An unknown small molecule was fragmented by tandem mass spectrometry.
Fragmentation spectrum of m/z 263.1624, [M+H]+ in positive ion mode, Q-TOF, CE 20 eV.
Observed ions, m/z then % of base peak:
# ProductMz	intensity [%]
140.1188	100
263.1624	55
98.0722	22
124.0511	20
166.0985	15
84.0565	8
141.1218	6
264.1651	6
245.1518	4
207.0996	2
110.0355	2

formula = C12H18N6O
smiles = Cc1cn[nH]c1NC(=O)Nc1cnn(CC(C)C)c1
